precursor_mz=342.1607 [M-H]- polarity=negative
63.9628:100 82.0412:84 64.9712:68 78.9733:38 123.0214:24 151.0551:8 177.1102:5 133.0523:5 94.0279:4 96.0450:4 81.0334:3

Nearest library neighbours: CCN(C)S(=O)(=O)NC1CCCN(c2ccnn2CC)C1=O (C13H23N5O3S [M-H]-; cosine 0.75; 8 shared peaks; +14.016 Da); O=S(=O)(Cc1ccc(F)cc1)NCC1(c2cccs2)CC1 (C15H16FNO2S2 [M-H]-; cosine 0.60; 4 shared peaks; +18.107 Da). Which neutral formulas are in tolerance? C15H31Cl2NO3 (-0.4 ppm), C14H25N5O3S (+0.5 ppm), C11H23F2N5O5 (+3.6 ppm), C16H26ClN3O3 (+5.0 ppm), C10H25N5O8 (-6.8 ppm); 41 CHNOPSFCl formulas within 10 ppm. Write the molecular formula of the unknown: C14H25N5O3S. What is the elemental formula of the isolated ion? C14H24N5O3S-. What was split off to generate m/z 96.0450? C9H18N4O2S. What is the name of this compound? 3-[(diethylsulfamoyl)amino]-1-(1-ethyl-1H-pyrazol-5-yl)piperidin-2-one. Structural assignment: CCN(CC)S(=O)(=O)NC1CCCN(c2ccnn2CC)C1=O. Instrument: Bruker timsTOF Pro 2. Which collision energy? 60 eV. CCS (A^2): 177.2.
